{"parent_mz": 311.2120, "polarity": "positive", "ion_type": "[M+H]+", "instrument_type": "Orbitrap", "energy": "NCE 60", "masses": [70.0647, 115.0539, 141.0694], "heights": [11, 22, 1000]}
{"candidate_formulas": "C12H28ClFN6 (-0.2 ppm), C20H26N2O (+0.7 ppm), C18H31O2P (-4.7 ppm); 7 CHNOPSFCl formulas within 5 ppm", "formula": "C20H26N2O", "precursor_ion": "C20H27N2O+", "groups": "amide; tertiary amine; benzene ring; pyrrolidine", "smiles": "CC(C)(C)NC(=O)C1CCN(Cc2cccc3ccccc23)C1"}
